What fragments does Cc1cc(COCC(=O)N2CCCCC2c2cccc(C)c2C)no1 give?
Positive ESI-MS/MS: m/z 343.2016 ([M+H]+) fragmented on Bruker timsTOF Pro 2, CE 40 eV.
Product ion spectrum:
96.0448 100
119.0861 20
126.0555 45
131.0859 3
143.0859 2
145.1018 5
154.0505 3
157.1011 3
158.1092 4
173.1330 9
